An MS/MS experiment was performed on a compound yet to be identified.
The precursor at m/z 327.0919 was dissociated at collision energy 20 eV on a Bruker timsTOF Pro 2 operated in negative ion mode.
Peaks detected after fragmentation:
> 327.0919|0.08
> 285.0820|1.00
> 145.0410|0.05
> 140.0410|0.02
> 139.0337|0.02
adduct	[M-H]-
formula	C16H16N4O2S
name	N-(4-ethyl-5-methyl-1,3-thiazol-2-yl)-2-(5-methyl-1,3,4-oxadiazol-2-yl)benzamide
smiles	s1c(NC(=O)c2ccccc2-c2nnc(C)o2)nc(CC)c1C
